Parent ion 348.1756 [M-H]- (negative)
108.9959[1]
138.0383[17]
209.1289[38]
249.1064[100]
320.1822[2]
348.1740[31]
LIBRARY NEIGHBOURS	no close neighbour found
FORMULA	C18H27N3O2S
RDBE	7
GROUPS	amide, thioether, pyridine, piperidine
SMILES	CCSc1cc(C(=O)N2CCCCC2C(=O)NC(C)(C)C)ccn1
NAME	N-tert-butyl-1-[2-(ethylsulfanyl)pyridine-4-carbonyl]piperidine-2-carboxamide
INSTRUMENT	Bruker timsTOF Pro 2
COLLISION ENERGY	20 eV
CCS	185.3
